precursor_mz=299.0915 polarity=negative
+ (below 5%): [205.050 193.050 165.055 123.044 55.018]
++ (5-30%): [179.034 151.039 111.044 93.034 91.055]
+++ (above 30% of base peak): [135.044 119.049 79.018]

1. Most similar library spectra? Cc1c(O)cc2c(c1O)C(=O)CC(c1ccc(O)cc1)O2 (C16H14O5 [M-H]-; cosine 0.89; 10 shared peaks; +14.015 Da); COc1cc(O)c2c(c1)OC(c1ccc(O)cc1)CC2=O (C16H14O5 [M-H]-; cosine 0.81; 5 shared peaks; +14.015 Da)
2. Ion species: [M-H]-
3. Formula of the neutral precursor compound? C17H16O5
4. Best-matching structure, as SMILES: Cc1c(O)c(C)c2c(c1O)C(=O)CC(c1ccc(O)cc1)O2
5. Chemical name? Farrerol
6. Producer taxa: Rhododendron dauricum, Rhododendron farrerae and others
7. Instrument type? Orbitrap ID-X
8. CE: 60% (normalized)
